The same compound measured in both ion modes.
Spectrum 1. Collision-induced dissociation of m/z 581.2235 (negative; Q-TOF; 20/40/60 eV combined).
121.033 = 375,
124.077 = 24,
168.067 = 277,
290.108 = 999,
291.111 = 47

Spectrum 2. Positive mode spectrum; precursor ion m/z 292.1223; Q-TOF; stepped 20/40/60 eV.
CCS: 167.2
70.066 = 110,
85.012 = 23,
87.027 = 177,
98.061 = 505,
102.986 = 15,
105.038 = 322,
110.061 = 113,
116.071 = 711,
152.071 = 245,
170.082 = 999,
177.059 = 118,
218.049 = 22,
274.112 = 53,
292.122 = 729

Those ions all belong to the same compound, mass 291.1154 from 581.2235 as [2M-H]-, 291.1150 from 292.1223 as [M+H]+.
Q: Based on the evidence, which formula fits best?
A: C12H21NO5S
Q: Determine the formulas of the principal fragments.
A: from the [2M-H]- precursor, 290.108 C12H20NO5S-; 168.067 C8H10NO3-; 121.033 C4H9O2S-
Q: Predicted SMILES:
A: CC(C)CS(=O)(=O)CCC(=O)N1CCC(C(=O)O)C1
